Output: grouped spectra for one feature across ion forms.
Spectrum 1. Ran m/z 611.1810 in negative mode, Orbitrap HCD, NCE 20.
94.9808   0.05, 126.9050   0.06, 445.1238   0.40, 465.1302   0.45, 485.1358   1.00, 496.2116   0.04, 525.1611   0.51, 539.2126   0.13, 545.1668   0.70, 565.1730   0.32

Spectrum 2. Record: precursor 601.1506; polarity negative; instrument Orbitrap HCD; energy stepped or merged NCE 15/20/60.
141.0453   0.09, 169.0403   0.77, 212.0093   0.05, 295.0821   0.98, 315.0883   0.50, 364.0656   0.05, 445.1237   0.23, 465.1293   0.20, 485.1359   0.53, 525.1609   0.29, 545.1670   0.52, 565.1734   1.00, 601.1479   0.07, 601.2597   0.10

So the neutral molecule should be 566.1828 from 611.1810 as [M+HCOO]-; 566.1812 from 601.1506 as [M+Cl]-.
formula	C27H25F3N8OS
fragments	from the [M+HCOO]- precursor, 565.1730 C27H24F3N8OS-
smiles	N#Cc1cc2cc(CN3CCC(Nc4ncnc5sc(CC(F)(F)F)cc45)CC3)c(O)cc2n1Cc1cn[nH]c1
